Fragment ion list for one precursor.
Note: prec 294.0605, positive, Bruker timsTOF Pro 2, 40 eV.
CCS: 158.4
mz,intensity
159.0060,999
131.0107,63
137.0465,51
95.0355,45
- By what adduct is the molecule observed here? [M+H]+
- Provide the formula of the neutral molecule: C12H6F3N5O
- Which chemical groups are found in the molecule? amide, benzene ring, pyrimidine, aryl fluoride
- Report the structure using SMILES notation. Fc1cc(F)cc(F)c1C(=O)Nc1ccnc2ncnn12
